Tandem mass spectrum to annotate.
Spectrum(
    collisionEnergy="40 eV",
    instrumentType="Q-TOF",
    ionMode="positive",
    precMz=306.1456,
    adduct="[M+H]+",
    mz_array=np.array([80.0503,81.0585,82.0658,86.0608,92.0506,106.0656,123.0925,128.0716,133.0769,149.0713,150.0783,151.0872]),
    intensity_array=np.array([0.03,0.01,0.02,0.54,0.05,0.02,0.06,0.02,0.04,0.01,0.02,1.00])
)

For [M+H]+ the neutral molecule weighs 306.1456 - 1.0073 = 305.1383.
Within 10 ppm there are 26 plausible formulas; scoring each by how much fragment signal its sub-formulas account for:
C15H19N3O4 +2.5 ppm, 100%
C13H21F2N3OS +3.2 ppm, 98%
C13H16FN7O -5.6 ppm, 99%
C9H20N7O3P +5.9 ppm, 100%
C10H17F2N7O2 -9.4 ppm, 100%
Equal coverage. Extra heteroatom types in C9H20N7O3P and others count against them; C15H19N3O4 stands (+2.5 ppm, RDBE 8).
Fragment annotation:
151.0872 C8H11N2O+, loss of C7H9NO3
133.0769 C8H9N2+, loss of C7H11NO4
123.0925 C7H11N2+, loss of C8H9NO4
92.0506 C6H6N+, loss of C9H14N2O4
86.0608 C4H8NO+, loss of C11H12N2O3
Observed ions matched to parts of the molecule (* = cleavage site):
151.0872 *N1CCOc2ncc(C)cc21
92.0506 *c1cc(C)cnc1*
Compound: CC(=O)N1CCOC(C(=O)N2CCOc3ncc(C)cc32)C1; Formula: C15H19N3O4
